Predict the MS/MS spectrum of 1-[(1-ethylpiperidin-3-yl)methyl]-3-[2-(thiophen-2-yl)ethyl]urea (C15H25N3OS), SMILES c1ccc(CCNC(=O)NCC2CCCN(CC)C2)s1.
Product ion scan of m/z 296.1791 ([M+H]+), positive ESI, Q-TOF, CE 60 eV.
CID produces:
72.081:90[C4H10N+] 77.039:27[C6H5+] 79.054:12[C6H7+] 80.050:4[C5H6N+] 81.058:6[C5H7N+] 81.071:11[C6H9+] 82.066:7[C5H8N+] 84.081:19[C5H10N+] 85.011:5[C4H5S+] 94.065:5[C6H8N+] 96.081:37[C6H10N+] 98.097:51[C6H12N+] 110.097:4[C7H12N+] 111.027:100[C6H7S+] 111.105:6[C7H13N+] 112.112:7[C7H14N+] 124.113:63[C8H14N+] 126.129:47[C8H16N+] 141.104:8[C7H13N2O+] 169.134:61[C9H17N2O+]
CCS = 169.9
